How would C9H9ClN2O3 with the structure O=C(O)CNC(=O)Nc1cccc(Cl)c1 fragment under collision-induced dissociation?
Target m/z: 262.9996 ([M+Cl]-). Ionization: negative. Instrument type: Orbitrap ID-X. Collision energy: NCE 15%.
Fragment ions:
74.0242; 100 (C2H4NO2-) / 100.0035; 6 (C3H2NO3-) / 227.0223; 65 (C9H8ClN2O3-)
